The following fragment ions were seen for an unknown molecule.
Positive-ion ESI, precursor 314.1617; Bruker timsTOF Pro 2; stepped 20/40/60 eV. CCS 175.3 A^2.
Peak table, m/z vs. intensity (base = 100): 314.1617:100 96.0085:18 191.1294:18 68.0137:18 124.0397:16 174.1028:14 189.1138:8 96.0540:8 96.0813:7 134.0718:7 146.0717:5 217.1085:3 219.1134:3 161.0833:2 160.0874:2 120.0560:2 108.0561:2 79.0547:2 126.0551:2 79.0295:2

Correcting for [M+H]+, the parent compound comes out at 314.1617 - 1.0073 = 313.1544 Da.
Mass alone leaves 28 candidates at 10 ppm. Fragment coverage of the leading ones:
C16H19N5O2 +1.8 ppm, 100%
C13H20FN5O3 -1.9 ppm, 98%
C14H24N3O3P -3.5 ppm, 100%
C13H23N5O2S -9.0 ppm, 98%
Coverage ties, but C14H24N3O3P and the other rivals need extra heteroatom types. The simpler C16H19N5O2 is right (+1.8 ppm; RDBE 10).
Annotated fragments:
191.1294 C10H15N4+, loss of C6H5NO2
189.1138 C10H13N4+, loss of C6H7NO2
174.1028 C10H12N3+, loss of C6H8N2O2
124.0397 C6H6NO2+, loss of C10H14N4
96.0540 C4H6N3+, loss of C12H14N2O2
96.0085 C4H2NO2+, loss of C12H18N4
68.0137 C3H2NO+, loss of C13H18N4O
Matched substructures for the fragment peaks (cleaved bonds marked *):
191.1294 *N1CC2CCC(C1)N2c1ncccn1
189.1138 *N1CC2CCC(C1)N2c1ncccn1
174.1028 *CC1CCC(C*)N1c1ncccn1
124.0397 *C(=O)c1conc1CC
It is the C16H19N5O2 compound drawn as CCc1nocc1C(=O)N1CC2CCC(C1)N2c1ncccn1.
